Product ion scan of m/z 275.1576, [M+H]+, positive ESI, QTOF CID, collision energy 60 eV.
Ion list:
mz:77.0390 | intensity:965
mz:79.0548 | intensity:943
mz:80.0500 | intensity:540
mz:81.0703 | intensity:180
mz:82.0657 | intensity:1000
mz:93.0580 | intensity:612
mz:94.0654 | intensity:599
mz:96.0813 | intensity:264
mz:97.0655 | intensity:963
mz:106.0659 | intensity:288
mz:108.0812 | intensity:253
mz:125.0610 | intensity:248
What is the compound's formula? C13H20F2N2O2. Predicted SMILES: O=C(N1CCCC(F)(F)C1)C12CNCC1CCOC2.
